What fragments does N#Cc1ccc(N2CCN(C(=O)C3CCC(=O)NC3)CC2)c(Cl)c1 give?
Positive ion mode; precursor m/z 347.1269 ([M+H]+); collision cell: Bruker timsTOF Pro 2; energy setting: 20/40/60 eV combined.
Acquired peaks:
- Small, ≤ 5 %: 70.0658 143.0606 144.0680 163.0064 191.0377 220.0638 248.0595 330.1013
- Medium, 5–30 %: 98.0604 126.0552 179.0377 234.0800 290.1065 318.1011
- Large, > 30 %: 222.0800 347.1276
Ion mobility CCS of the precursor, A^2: 190.6
